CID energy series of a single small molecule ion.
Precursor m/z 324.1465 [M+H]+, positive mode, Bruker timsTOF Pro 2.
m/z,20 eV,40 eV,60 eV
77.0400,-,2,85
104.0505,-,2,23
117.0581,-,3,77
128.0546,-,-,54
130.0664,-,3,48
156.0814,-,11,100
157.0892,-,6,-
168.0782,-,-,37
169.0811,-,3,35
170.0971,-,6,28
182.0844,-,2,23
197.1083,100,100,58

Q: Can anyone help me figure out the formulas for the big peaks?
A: 197.1083 C13H13N2+, 182.0844 C12H10N2+, 104.0505 C7H6N+, 77.0400 C6H5+
Q: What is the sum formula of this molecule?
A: C17H17N5O2
Q: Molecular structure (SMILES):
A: n1(-c2ccccc2)nc(Cn2cnc(C(=O)OC)n2)c2c1CCC2
